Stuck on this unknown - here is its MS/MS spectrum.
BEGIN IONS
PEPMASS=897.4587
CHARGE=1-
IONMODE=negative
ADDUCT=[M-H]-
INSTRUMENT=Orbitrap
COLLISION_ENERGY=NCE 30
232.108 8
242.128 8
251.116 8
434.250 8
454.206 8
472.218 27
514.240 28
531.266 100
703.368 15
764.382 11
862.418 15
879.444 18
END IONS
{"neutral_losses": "H2O (water) to 879.444", "formula": "C41H62N12O11", "class": "Amino acids, peptides, and analogues", "groups": "carboxylic acid, amide, phenol, primary amine, guanidine, benzene ring, pyrrolidine", "name": "Angiotensin (1-7)", "smiles": "CCC(C)C(NC(=O)C(Cc1ccc(O)cc1)NC(=O)C(NC(=O)C(CCCN=C(N)N)NC(=O)C(N)CC(=O)O)C(C)C)C(=O)NC(Cc1cnc[nH]1)C(=O)N1CCCC1C(=O)O"}
